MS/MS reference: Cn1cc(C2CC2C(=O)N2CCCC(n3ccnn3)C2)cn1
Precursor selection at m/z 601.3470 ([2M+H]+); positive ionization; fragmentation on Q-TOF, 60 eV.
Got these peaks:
84.0806 <41> 94.0651 <8> 95.0603 <9> 96.0831 <4> 100.0767 <4> 121.0747 <4> 122.0586 <7> 149.0714 <100> 153.1144 <5> 221.0687 <6> 221.0848 <5> 232.1450 <7>
Collision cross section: 233.7
